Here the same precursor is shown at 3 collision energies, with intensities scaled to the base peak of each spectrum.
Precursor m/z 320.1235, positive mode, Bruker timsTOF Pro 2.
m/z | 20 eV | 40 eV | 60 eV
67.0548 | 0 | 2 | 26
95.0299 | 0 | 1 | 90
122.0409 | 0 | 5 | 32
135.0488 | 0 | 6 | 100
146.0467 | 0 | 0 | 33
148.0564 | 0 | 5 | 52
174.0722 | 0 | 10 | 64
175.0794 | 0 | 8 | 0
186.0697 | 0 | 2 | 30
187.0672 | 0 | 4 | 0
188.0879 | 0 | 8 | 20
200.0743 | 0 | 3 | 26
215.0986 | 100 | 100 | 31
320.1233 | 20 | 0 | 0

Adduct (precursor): [M+H]+
Interpreted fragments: 215.0986 C13H12FN2+; 200.0743 C12H9FN2+; 95.0299 C6H4F+
Based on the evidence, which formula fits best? C16H18FN3OS
Candidate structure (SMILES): Fc1ccc(-n2nc(CSCCC(N)=O)c3c2CCC3)cc1
